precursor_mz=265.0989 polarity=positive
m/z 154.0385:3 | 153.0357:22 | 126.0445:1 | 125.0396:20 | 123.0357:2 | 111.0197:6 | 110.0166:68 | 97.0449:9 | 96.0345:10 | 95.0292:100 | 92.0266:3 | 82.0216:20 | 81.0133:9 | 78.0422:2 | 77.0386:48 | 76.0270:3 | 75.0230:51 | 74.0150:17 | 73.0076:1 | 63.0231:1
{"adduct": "[M+H]+", "formula": "C13H13FN2O3", "fragments": "153.0357 C8H6FO2+; 125.0396 C7H6FO+; 110.0166 C6H3FO+; 95.0292 C6H4F+; 82.0216 C5H3F+; 77.0386 C6H5+; 75.0230 C6H3+; 74.0150 C6H2+", "rdbe": "8", "groups": "amide; methoxy; benzene ring; aryl fluoride", "smiles": "COc1ccc(C(=O)NCc2cc(C)on2)cc1F", "name": "3-fluoro-4-methoxy-N-[(5-methyl-1,2-oxazol-3-yl)methyl]benzamide", "instrument": "Bruker timsTOF Pro 2", "collision_energy": "60 eV", "ccs": "155.9"}
